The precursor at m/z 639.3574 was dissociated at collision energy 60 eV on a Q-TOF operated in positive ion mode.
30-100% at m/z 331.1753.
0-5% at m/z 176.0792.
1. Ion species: [2M+Na]+
2. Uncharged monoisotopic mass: 308.1848
3. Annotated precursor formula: C30H48N8NaO6+
4. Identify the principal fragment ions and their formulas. 176.0792 C7H11N3NaO+
5. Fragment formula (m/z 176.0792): C7H11N3NaO+
6. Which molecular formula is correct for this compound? C15H24N4O3
7. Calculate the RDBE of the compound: 6
8. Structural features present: urea, pyrrolidine
9. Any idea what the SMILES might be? O=C(NC1CCCC1OCC)N1CCC(c2nc(C)no2)C1
